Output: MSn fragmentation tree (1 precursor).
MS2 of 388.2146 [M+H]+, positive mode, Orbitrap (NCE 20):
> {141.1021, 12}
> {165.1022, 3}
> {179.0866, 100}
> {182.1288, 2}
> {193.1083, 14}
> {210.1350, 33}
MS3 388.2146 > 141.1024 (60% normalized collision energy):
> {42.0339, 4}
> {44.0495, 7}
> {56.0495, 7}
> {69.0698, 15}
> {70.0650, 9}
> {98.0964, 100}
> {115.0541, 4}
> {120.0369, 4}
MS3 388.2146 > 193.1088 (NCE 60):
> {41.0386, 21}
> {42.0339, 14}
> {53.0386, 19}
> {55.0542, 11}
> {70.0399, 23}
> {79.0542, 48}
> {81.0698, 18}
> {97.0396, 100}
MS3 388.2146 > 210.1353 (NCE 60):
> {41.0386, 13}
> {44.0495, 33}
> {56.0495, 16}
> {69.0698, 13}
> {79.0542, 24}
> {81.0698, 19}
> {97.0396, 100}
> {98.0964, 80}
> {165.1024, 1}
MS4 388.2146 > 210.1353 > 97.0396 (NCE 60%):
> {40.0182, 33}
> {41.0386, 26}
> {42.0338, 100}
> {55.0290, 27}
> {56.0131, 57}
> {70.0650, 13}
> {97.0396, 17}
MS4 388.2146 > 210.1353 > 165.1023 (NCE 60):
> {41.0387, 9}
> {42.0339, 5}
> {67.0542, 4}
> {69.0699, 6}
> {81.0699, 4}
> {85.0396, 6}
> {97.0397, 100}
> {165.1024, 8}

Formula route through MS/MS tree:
C20H27FN5O2+ -(C13H14FN3O)-> C7H13N2O+
C20H27FN5O2+ -(C11H14FNO)-> C9H13N4O+
C20H27FN5O2+ -(C11H11FO)-> C9H16N5O+ -(C5H11N3)-> C4H5N2O+
C20H27FN5O2+ -(C11H11FO)-> C9H16N5O+ -(H3N3)-> C9H13N2O+
formula: C20H26FN5O2
smiles: CC1(C)CC(NC(=O)N2CCC(Cn3ccnn3)CC2)c2ccc(F)cc2O1
